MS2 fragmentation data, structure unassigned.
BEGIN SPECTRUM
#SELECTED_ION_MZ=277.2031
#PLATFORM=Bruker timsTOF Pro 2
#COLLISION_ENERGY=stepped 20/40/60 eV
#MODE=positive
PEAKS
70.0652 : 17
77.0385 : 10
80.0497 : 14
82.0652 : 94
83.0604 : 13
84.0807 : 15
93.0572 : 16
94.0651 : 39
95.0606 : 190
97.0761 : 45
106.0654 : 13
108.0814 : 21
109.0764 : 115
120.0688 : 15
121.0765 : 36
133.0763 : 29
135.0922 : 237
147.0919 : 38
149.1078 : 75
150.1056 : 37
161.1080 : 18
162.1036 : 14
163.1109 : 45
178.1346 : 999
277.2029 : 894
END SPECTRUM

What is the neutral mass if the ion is [M+H]+? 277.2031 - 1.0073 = 276.1958 Da.
10 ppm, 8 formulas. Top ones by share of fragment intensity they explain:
C12H25FN4O2 -1.2 ppm, 11%
C15H24N4O +2.9 ppm, 98%
C13H29N2O2P -3.0 ppm, 11%
C8H21FN10 +8.5 ppm, 83%
C12H28N4OS -9.3 ppm, 10%
Looks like C15H24N4O is the answer: fragments fit, +2.9 ppm, RDBE 6.
Given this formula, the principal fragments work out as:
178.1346 C10H16N3+, loss of C5H9NO
149.1078 C9H13N2+, loss of C6H12N2O
135.0922 C8H11N2+, loss of C7H14N2O
109.0764 C6H9N2+, loss of C9H16N2O
97.0761 C5H9N2+, loss of C10H16N2O
95.0606 C5H7N2+, loss of C10H18N2O
82.0652 C5H8N+, loss of C10H17N3O
Each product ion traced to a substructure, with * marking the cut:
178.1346 *CN1CCCC(c2cc(C)[nH]n2)C1
149.1078 *CCCC(C*)c1cc(C)[nH]n1
97.0761 *C(*)c1cc(C)[nH]n1
95.0606 *C(*)c1cc(C)[nH]n1
Formula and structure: C15H24N4O; Cc1cc(C2CCCN(CC(=O)NCC3CC3)C2)n[nH]1
